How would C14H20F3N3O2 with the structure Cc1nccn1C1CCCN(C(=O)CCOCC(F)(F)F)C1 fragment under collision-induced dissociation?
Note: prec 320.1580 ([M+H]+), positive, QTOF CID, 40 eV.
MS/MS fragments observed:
83.0604=0.04 C4H7N2+
84.0809=1.00 C5H10N+
110.0605=0.06 C6H8NO+
113.0213=0.05 C3H4F3O+
138.0919=0.12
155.0321=0.03 C5H6F3O2+
238.1055=0.08 C10H15F3NO2+
